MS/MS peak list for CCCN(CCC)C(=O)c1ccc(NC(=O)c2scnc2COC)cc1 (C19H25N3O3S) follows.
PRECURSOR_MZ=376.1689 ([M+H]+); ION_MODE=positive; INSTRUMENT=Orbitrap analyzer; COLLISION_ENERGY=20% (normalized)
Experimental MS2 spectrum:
Dominant [>30%]: 156.011 [C6H6NO2S+] 243.022 [C12H7N2O2S+] 344.142 [C18H22N3O2S+] 376.168 [C19H26N3O3S+]
Intermediate [5-30%]: 128.107 [C7H14NO+] 275.049 [C13H11N2O3S+]
Minor [<5%]: 43.054 [C3H7+] 86.060 [C4H8NO+] 235.180
